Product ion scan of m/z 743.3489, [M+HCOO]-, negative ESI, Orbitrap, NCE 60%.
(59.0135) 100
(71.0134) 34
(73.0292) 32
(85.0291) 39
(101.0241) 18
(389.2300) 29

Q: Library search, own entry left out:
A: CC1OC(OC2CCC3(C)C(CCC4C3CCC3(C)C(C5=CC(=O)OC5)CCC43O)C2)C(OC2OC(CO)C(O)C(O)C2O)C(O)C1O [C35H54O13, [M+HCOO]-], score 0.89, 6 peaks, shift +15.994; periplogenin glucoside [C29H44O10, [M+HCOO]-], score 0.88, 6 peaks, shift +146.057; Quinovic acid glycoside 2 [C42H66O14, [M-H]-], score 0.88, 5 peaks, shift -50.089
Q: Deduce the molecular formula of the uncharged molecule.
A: C35H54O14
Q: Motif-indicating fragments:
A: 59.0135 = acetate or sugar cross-ring ion
Q: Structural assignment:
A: CC1OC(OC2CCC3(CO)C(CCC4C3CCC3(C)C(C5=CC(=O)OC5)CCC43O)C2)C(O)C(O)C1OC1OC(CO)C(O)C(O)C1O
Q: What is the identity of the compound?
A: Antiaroside b
